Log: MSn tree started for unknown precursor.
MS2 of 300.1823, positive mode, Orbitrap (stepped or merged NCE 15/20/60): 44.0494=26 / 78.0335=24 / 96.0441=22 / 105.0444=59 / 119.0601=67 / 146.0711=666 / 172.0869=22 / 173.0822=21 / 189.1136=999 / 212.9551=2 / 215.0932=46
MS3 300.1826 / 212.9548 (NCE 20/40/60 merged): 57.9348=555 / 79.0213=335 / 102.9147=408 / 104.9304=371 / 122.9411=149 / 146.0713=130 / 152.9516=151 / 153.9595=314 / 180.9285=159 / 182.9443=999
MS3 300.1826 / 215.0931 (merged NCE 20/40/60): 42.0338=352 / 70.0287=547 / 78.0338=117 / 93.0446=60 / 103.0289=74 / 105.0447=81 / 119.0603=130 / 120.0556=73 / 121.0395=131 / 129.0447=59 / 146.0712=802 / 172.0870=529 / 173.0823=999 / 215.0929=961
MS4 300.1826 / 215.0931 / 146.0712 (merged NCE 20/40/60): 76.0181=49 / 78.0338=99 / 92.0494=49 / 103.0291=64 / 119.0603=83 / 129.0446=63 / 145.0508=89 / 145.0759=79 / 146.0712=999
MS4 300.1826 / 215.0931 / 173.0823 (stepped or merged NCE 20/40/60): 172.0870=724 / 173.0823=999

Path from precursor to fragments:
C16H22N5O+, minus C5H11N gives C11H11N4O+, minus C3H3NO gives C8H8N3+
C16H22N5O+, minus C5H11N gives C11H11N4O+, minus C2H2O gives C9H9N4+
Adduct	[M+H]+
Formula	C16H21N5O
Smiles	N#Cc1cccnc1N1CCN(C(=O)NCC2CCC2)CC1
